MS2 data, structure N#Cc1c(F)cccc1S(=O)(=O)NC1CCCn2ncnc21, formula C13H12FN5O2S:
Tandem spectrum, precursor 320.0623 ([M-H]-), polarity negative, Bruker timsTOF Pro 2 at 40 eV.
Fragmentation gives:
120.0257:100 135.0363:75 68.0250:56 136.0203:17 135.0677:11 114.0224:10 160.0614:8 198.9977:7 115.0302:6 116.0145:5 120.0571:3 215.0605:3 93.0193:3 183.9865:3 187.0677:3 82.0406:3 100.0189:3 320.0599:2 228.0693:2
CCS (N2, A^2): 165.8
